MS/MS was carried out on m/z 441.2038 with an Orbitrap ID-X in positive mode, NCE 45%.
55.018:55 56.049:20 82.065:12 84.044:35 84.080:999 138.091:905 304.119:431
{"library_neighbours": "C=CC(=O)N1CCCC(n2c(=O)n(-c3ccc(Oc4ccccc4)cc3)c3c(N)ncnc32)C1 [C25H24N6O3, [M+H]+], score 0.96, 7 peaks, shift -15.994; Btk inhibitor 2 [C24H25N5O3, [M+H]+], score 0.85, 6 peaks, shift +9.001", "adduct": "[M+H]+", "neutral_mass": "440.1961", "candidate_formulas": "C19H29ClF4N4O (-0.2 ppm), C25H24N6O2 (+1.0 ppm), C22H25FN6O3 (-1.6 ppm); 83 CHNOPSFCl formulas within 5 ppm", "formula": "C25H24N6O2", "precursor_ion": "C25H25N6O2+", "diagnostic_ions": "84.080 = tetrahydropyridinium (piperidine type)", "smiles": "C=CC(=O)N1CCCC(n2nc(-c3ccc(Oc4ccccc4)cc3)c3c(N)ncnc32)C1", "name": "Ibrutinib"}
